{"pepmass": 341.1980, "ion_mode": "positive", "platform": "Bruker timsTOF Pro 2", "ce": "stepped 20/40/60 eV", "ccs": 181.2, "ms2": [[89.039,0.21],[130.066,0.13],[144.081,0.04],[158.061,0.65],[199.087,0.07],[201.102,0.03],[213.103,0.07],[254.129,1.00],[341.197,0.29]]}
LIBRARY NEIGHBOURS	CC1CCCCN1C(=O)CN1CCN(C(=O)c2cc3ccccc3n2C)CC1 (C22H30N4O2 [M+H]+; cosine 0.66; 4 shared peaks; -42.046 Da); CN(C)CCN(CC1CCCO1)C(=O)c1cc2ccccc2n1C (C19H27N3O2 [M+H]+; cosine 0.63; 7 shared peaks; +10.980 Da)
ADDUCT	[M+H]+
FORMULA	C19H24N4O2
SMILES	Cn1c(C(=O)N(CCC#N)CCN2CCOCC2)cc2ccccc21
